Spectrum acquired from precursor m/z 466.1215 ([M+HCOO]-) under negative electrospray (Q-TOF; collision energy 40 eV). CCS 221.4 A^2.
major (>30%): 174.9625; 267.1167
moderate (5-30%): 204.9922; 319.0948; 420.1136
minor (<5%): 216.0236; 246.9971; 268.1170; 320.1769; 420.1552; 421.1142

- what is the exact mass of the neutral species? 421.1227
- Elemental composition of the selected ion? C21H25ClN3O5S-
- Dominant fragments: 420.1136 C20H23ClN3O3S-; 267.1167 C13H19N2O2S-; 174.9625 C6H4ClO2S-
- The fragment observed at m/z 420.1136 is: C20H23ClN3O3S-
- Which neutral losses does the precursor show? CH2O2 (formic acid from the adduct) to 420.1136
- Give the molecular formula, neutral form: C20H24ClN3O3S
- RDB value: 10
- Which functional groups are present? amide; tertiary amine; sulfonamide; benzene ring; piperidine; aryl chloride
- Proposed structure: Clc1cc(C(N)=O)cc(S(=O)(=O)N(C)C2CCN(Cc3ccccc3)CC2)c1
